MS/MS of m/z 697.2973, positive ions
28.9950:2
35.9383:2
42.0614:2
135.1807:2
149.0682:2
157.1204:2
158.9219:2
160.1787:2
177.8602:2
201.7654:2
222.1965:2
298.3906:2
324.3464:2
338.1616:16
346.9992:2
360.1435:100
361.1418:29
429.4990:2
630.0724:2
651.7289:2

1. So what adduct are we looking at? [2M+Na]+
2. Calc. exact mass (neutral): 337.1539
3. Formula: C18H19N5O2
4. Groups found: amide; benzene ring; pyrrolidine; pyrazole
5. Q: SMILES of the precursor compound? O=C(Cc1n[nH]c2ccccc12)N1CCCC1c1noc(C2CC2)n1
6. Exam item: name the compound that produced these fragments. 1-[2-(5-cyclopropyl-1,2,4-oxadiazol-3-yl)pyrrolidin-1-yl]-2-(1H-indazol-3-yl)ethan-1-one
7. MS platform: Bruker timsTOF Pro 2
8. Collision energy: 20 eV
9. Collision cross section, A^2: 294.4
